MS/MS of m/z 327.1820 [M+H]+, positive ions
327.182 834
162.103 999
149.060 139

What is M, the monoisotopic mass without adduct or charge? 326.1743. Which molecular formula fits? C18H22N4O2. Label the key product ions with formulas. 162.103 C9H12N3+; 149.060 C9H9O2+. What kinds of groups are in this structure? secondary amine; benzene ring; pyrrolidine. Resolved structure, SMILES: c1cnnc(N2CCCC2CNCc2cccc3c2OCCO3)c1. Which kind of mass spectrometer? Bruker timsTOF Pro 2. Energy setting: 20 eV. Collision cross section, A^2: 176.7.
